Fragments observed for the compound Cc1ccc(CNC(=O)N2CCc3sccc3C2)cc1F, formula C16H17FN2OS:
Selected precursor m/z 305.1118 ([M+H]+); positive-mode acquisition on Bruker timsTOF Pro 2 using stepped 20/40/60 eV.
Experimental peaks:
77.039 : 16 C6H5+ / 103.054 : 9 C8H7+ / 111.027 : 100 C6H7S+ / 123.061 : 44 C8H8F+ / 140.054 : 58 / 166.033 : 7 C8H8NOS+ / 305.112 : 15 C16H18FN2OS+
